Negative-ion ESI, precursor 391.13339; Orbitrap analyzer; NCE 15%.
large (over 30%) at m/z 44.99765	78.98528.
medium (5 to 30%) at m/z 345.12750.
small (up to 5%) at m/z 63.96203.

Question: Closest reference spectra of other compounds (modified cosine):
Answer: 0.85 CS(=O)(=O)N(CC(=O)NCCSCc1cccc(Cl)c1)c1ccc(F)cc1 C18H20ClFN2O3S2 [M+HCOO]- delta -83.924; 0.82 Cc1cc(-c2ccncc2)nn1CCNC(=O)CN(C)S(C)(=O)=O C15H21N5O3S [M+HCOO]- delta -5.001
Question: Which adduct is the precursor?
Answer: [M+HCOO]-
Question: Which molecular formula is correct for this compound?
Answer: C18H22N2O3S
Question: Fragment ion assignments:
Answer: 345.12750 C18H21N2O3S-, 78.98528 CH3O2S-, 63.96203 O2S-
Question: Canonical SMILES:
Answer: Cc1ccc(CNC(=O)CN(Cc2ccccc2)S(C)(=O)=O)cc1
